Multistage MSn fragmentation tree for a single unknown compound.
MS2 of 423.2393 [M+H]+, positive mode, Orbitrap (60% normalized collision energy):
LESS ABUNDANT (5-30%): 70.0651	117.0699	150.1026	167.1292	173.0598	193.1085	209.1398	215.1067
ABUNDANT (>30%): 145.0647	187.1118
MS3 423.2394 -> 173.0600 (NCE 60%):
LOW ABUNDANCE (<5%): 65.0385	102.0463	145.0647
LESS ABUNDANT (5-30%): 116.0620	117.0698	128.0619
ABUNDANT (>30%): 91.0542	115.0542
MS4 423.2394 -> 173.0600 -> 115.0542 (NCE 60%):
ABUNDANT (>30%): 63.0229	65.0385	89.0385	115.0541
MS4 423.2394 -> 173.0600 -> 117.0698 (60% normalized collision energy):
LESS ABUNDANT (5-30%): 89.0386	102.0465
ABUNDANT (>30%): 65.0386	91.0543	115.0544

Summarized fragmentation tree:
C24H31N4O3+ -(C13H22N4O)-> C11H9O2+ -(C2H2O2)-> C9H7+
C24H31N4O3+ -(C13H22N4O)-> C11H9O2+ -(C2O2)-> C9H9+
Formula	C24H30N4O3
Smiles	CC(=O)Nc1cn[nH]c1C1CCCN(C(=O)Cc2coc3cc(C)c(C(C)C)cc23)C1
